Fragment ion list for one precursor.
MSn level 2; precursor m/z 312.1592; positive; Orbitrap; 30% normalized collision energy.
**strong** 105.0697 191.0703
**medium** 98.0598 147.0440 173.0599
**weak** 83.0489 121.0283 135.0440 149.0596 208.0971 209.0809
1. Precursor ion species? [M+H]+
2. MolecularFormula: C19H21NO3
3. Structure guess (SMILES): CC(NC(=O)CCC1COc2ccccc2O1)c1ccccc1
